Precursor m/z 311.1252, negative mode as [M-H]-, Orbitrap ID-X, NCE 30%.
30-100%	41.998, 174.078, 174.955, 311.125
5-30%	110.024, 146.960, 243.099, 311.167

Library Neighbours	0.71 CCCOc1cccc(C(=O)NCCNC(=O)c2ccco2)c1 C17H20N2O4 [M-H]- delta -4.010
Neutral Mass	312.1335
Candidate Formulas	C20H18F2O (-0.3 ppm), C12H22F2N2O3S (+1.8 ppm), C15H16N6O2 (-3.2 ppm), C12H25O7P (-4.2 ppm); 22 CHNOPSFCl formulas within 5 ppm
Formula	C15H16N6O2
Diagnostic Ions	41.998 = cyanate
Groups	amide; furan; imidazole; pyrimidine
Smiles	Cc1nccn1-c1cc(NCCNC(=O)c2ccco2)ncn1
